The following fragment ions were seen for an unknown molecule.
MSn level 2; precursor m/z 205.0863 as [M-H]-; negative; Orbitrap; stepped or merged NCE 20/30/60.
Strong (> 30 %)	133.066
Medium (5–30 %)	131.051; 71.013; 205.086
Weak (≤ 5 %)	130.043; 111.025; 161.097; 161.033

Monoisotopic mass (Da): 206.0943. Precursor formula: C12H13O3-. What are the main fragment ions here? 133.066 C9H9O-, 131.051 C9H7O-, 130.043 C9H6O-, 111.025 C9H3-, 71.013 C3H3O2-. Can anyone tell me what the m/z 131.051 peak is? C9H7O-. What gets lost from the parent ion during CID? C3H6O2 (C3H6O2 (methyl acetate or propionic acid)) to 131.051. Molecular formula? C12H14O3. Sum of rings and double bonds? 6. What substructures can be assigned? carboxylic acid, benzene ring. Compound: 2-(2,3-dihydro-1H-inden-5-yloxy)propanoic acid. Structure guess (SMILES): C1CCc2cc(OC(C)C(=O)O)ccc21.
